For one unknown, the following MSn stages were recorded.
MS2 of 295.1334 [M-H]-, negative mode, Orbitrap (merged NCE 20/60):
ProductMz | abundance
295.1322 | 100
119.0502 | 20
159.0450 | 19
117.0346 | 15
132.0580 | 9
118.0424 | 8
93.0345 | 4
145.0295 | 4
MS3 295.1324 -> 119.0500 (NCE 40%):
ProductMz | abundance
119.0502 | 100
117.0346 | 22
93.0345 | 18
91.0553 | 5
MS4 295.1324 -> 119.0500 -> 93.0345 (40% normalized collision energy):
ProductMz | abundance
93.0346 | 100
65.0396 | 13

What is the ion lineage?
C19H19O3- -(C11H12O2)-> C8H7O- -(C2H2)-> C6H5O-
{"formula": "C19H20O3", "smiles": "O=C(C=Cc1ccc(O)cc1)CCCCc1ccc(O)cc1"}
